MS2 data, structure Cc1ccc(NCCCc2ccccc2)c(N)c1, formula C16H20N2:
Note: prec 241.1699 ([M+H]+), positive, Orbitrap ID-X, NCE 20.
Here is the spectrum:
strong (>30%): 122.0835 241.1701
medium (5-30%): 91.0539 123.0913
weak (<5%): 106.0648 119.0851 120.0804 121.0758 224.1436
